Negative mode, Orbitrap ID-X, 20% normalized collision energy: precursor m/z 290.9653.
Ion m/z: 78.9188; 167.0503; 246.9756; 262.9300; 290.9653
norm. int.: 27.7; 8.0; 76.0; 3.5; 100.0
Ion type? [M-H]-. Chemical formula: C13H9BrO3. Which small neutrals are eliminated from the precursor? CO2 (carbon dioxide) to 246.9756. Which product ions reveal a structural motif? 78.9188 = bromide. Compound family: Benzene and substituted derivatives / Biphenyls and derivatives. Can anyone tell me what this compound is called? 3-Bromo-5-phenylsalicylic acid. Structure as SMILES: O=C(O)c1cc(-c2ccccc2)cc(Br)c1O.
